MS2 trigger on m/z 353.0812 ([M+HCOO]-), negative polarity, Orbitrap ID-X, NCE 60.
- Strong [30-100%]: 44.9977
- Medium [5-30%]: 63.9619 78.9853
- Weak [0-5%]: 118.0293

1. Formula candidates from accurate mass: C14H16N2O4S (-0.3 ppm), C17H12F4O (+1.8 ppm), C9H19F2O7P (-2.1 ppm), C11H14F2N2O6 (+3.3 ppm), C7H19ClFN4O4P (+4.4 ppm); 34 CHNOPSFCl formulas within 5 ppm
2. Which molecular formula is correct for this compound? C14H16N2O4S
3. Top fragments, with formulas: 78.9853 CH3O2S-, 63.9619 O2S-
4. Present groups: amide, sulfone, benzene ring, pyrrolidine
5. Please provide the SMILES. CS(=O)(=O)C1CCN(C(=O)Cc2noc3ccccc23)C1
6. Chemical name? 2-(1,2-benzoxazol-3-yl)-1-(3-methanesulfonylpyrrolidin-1-yl)ethan-1-one
